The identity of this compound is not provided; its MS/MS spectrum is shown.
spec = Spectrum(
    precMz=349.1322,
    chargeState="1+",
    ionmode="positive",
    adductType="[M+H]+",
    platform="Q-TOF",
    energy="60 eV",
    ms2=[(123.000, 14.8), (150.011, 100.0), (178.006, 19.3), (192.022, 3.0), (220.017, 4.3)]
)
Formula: C18H21ClN2O3
Groups: amide, benzene ring, piperidine, aryl chloride
Smiles: CCOC1CCN(C(=O)c2nc(-c3ccc(Cl)cc3)oc2C)CC1
